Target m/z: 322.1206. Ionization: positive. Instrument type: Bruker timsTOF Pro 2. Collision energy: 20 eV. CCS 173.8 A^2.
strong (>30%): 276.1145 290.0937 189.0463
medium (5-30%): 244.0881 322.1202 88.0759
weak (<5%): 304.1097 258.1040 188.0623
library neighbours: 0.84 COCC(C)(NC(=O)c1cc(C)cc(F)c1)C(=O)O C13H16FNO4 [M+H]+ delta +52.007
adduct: [M+H]+
candidate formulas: C15H16FN3O4 (+2.6 ppm), C12H21Cl2N5O (+3.1 ppm), C7H21ClFN7O2S (-5.2 ppm), C23H15NO (-6.4 ppm), C15H17ClFN5 (-7.2 ppm); 52 CHNOPSFCl formulas within 10 ppm
formula: C15H16FN3O4
neutral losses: CH4O (methanol) to 290.0937; CH2O2 (formic acid (or H2O + CO)) to 276.1145
smiles: COCC(C)(NC(=O)c1ccn(-c2cccc(F)c2)n1)C(=O)O
